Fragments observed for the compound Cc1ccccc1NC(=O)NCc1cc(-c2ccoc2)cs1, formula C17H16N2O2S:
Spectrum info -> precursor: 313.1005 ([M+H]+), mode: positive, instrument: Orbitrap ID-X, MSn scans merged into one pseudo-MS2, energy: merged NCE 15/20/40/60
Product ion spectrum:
313.1021, 65
163.0865, 1000 [C9H11N2O+]
163.0212, 859 [C9H7OS+]
135.0261, 811 [C8H7S+]
134.0184, 374 [C8H6S+]
106.0651, 94 [C7H8N+]
91.0541, 871 [C7H7+]
65.0386, 212
